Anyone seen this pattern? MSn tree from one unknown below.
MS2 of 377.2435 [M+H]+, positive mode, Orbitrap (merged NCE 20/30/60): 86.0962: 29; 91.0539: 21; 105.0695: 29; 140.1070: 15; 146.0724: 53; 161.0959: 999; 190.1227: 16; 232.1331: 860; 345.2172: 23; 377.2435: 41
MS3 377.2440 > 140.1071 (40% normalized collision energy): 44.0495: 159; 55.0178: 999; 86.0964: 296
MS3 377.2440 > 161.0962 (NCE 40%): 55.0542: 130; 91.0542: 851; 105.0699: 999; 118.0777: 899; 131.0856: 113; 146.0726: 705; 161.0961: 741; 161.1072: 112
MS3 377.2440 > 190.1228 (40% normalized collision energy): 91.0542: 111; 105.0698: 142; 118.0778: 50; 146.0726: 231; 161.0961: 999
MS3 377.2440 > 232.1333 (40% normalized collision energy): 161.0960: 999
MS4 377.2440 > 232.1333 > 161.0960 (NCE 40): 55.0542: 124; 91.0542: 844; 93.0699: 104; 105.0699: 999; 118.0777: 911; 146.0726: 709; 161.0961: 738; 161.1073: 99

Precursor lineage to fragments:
C21H33N2O4+ -(C13H19NO3)-> C8H14NO+
C21H33N2O4+ -(C10H20N2O3)-> C11H13O+
C21H33N2O4+ -(C9H17NO3)-> C12H16NO+
C21H33N2O4+ -(C7H15NO2)-> C14H18NO2+ -(C3H5NO)-> C11H13O+
Suggest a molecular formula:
C21H32N2O4
Any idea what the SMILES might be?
COC(=O)C(CC(C)C)NC(=O)CCNC(=O)c1ccc(C(C)(C)C)cc1
